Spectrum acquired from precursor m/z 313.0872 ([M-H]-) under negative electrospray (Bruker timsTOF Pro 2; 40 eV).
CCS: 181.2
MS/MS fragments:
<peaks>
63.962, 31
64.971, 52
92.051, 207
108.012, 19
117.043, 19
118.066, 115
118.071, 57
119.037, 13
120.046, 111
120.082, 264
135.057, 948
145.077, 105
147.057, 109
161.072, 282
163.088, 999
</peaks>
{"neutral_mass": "314.0936", "precursor_ion": "C13H17N2O5S-", "fragments": "120.082 C8H10N-, 120.046 C7H6NO-, 118.066 C8H8N-, 92.051 C6H6N-, 64.971 HO2S-", "formula": "C13H18N2O5S", "rdbe": "6", "groups": "ester; amide; methoxy; sulfonamide; benzene ring", "smiles": "CCNS(=O)(=O)c1ccc(C(=O)NCCC(=O)OC)cc1"}
